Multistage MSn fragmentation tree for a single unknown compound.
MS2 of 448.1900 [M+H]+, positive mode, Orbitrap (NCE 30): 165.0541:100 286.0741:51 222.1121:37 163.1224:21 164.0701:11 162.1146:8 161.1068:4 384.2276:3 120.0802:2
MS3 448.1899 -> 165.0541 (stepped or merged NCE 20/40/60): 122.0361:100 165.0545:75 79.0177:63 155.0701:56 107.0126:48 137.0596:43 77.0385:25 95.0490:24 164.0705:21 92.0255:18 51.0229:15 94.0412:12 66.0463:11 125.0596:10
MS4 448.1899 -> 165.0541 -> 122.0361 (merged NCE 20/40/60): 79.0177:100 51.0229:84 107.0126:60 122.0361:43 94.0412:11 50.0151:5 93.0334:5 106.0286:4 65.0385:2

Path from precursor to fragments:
C22H30N3O5S+ -(C13H21N3O2S)-> C9H9O3+ -(C2H3O)-> C7H6O2+
{"formula": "C22H29N3O5S", "smiles": "COc1cc(OC)cc(C(=O)NCCCS(=O)(=O)N2CCN(c3ccccc3)CC2)c1"}
